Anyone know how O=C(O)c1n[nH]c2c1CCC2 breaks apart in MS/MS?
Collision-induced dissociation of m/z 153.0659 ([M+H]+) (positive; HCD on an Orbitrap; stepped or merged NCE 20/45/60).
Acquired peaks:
mz,intensity
153.0658,100
135.0552,31
53.0383,14
95.0489,14
67.0413,9
77.0383,7
80.0492,4
51.0227,3
